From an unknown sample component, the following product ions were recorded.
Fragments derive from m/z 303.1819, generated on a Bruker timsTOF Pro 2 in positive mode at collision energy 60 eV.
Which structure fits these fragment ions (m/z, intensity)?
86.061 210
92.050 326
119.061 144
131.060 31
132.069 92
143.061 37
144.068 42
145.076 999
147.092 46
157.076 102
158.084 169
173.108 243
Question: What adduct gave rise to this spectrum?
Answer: [M+H]+
Question: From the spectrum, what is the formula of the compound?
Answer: C16H22N4O2
Question: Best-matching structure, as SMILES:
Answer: C1COCC(C(=O)NC(C)c2nc3ccccc3n2CC)N1
